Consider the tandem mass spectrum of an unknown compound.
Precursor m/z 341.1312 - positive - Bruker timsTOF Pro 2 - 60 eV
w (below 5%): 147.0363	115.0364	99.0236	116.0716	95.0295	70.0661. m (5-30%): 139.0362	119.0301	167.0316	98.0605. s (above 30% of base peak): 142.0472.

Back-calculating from [M+H]+, 341.1312 - 1.0073 yields a neutral mass of 340.1239 Da.
Accurate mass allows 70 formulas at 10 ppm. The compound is C16H18F2N2O4 (+1.4 ppm, 8 rings plus double bonds).
Fragment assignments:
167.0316 C9H5F2O+, loss of C7H14N2O3
142.0472 C7H6F2N+, loss of C9H13NO4
139.0362 C8H5F2+, loss of C8H14N2O4
115.0364 C6H5F2+, loss of C10H14N2O4
98.0605 C5H8NO+, loss of C11H11F2NO3
Matched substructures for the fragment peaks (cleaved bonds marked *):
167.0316 *C(=O)CC(*)c1c(F)cccc1F
142.0472 *NC(*)c1c(F)cccc1F
139.0362 *CC(*)c1c(F)cccc1F
115.0364 *c1c(F)cccc1F
Formula C16H18F2N2O4 - structure CC(=O)NC(CC(=O)N1CCC(C(=O)O)C1)c1c(F)cccc1F.
